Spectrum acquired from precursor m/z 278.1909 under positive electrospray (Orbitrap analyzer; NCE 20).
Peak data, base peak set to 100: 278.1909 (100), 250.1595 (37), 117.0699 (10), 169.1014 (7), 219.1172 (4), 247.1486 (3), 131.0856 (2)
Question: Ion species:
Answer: [M+H]+
Question: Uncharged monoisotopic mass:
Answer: 277.1830
Question: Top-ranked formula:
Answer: C20H23N
Question: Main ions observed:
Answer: 250.1595 C18H20N+, 247.1486 C19H19+, 219.1172 C17H15+, 169.1014 C13H13+, 117.0699 C9H9+
Question: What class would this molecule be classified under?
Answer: Benzenoids > Anthracenes
Question: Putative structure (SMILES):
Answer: c1ccc2c(c1)C1CCC2(CCCNC)c2ccccc21
Question: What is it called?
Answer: maprotiline
